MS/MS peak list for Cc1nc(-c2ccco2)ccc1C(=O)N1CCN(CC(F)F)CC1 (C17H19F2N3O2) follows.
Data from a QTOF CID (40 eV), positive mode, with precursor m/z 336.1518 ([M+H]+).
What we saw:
strong (>30%): 186.0557 158.0607
medium (5-30%): 336.1532 227.0997 188.0714 130.0659
weak (<5%): 160.0764 147.0739 131.0503 103.0548
